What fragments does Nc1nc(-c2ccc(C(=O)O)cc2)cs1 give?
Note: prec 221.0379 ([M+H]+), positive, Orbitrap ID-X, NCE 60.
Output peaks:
- Masse 43.029, Int. 7
- Masse 91.054, Int. 100
- Masse 104.049, Int. 4
- Masse 106.065, Int. 8
- Masse 117.057, Int. 7
- Masse 123.026, Int. 7
- Masse 134.018, Int. 10
- Masse 135.026, Int. 16
- Masse 148.021, Int. 5
- Masse 149.029, Int. 5
- Masse 175.032, Int. 6 <C9H7N2S+>
